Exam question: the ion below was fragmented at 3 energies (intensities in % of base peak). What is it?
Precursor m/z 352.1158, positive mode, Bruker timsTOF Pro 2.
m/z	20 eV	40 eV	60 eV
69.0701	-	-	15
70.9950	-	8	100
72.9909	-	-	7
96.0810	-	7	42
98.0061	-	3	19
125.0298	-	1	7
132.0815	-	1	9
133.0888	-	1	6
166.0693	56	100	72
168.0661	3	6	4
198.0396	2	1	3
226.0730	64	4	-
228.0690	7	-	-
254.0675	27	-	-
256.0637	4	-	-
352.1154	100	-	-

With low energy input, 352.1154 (C16H22N3O2S2+) is the prominent product ion; with high energy input, 70.9950 (C3H3S+) is.
Question: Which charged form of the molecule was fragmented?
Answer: [M+H]+
Question: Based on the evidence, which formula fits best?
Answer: C16H21N3O2S2
Question: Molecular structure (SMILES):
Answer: Cc1cc(NC(=O)C(C)SCc2csc(C3CCCC3)n2)no1
